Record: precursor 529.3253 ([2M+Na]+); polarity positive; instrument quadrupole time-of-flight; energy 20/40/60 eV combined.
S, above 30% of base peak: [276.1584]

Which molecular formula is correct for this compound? C14H23NO3.
